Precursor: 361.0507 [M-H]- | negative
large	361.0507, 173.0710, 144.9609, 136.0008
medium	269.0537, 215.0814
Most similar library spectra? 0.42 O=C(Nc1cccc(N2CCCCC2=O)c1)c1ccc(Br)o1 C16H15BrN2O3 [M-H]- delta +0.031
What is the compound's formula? C18H16Cl2N2O2
Tentative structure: CC(=O)N1CCCc2ccc(NC(=O)c3ccc(Cl)cc3Cl)cc21
Which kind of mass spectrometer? Orbitrap ID-X
Which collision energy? NCE 30
